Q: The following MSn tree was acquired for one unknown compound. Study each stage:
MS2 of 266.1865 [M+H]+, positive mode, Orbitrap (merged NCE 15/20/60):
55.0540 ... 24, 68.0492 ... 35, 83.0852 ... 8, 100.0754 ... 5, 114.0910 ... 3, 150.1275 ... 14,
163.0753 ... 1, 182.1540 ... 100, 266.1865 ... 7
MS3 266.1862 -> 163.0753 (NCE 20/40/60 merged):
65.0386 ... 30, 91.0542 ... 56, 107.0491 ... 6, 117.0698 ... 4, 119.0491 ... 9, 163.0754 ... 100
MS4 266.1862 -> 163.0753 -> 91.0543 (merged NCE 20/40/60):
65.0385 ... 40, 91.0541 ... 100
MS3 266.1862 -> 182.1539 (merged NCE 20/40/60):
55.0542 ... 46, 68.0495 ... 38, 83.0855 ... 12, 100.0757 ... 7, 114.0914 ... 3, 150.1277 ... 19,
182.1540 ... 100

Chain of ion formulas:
C14H24N3O2+ -(C3H4N2O)-> C11H20NO+
Neutral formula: C14H23N3O2. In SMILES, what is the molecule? O(C)C1CC(c2nnc(C)o2)N(CC2CCCC2)C1.
